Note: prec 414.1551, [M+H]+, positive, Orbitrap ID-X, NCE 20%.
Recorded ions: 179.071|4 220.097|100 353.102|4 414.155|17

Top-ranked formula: C22H23NO7
What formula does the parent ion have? C22H24NO7+
Chemical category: Alkaloids and derivatives > Phthalide isoquinolines
Give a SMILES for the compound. COc1ccc2c(c1OC)C(=O)OC2C1c2c(cc3c(c2OC)OCO3)CCN1C
Which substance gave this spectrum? noscapine
Genus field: Papaver
